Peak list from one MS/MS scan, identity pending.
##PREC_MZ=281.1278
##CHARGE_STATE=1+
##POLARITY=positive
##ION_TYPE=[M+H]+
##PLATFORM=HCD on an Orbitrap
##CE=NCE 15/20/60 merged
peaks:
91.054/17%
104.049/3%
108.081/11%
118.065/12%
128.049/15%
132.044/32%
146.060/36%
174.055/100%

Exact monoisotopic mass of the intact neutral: 280.1212. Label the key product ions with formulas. 174.055 C10H8NO2+; 146.060 C9H8NO+; 128.049 C9H6N+; 118.065 C8H8N+; 108.081 C7H10N+; 91.054 C7H7+. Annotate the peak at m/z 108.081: C7H10N+. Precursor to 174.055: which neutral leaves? C7H9N. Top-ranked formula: C17H16N2O2. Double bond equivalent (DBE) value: 11. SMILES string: O=C(O)C(NCc1ccccc1)c1c[nH]c2ccccc12.
